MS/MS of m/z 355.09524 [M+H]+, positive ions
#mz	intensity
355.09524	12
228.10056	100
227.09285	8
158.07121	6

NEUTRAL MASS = 354.0884
FORMULA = C18H15ClN4O2
FRAGMENTS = 227.09285 C12H11N4O+
GROUPS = benzene ring, imidazole, aryl chloride
NAME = 6-{5-[1-(3-CHLOROPHENOXY)ETHYL]-1,2,4-OXADIAZOL-3-YL}-1-METHYL-1H-1,3-BENZODIAZOLE
SMILES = CC(Oc1cccc(Cl)c1)c1nc(-c2ccc3ncn(C)c3c2)no1
INSTRUMENT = Orbitrap ID-X
COLLISION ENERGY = 30% (normalized)
